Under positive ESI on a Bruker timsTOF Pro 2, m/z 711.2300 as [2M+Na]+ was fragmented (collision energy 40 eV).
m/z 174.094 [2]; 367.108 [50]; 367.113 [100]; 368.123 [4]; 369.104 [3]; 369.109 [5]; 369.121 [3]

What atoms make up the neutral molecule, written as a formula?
C15H21FN2O4S
Precursor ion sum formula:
C30H42F2N4NaO8S2+
Tentative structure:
C1CN(C(=O)c2ccc(O)cc2F)CCC1N(C)S(=O)(=O)CC
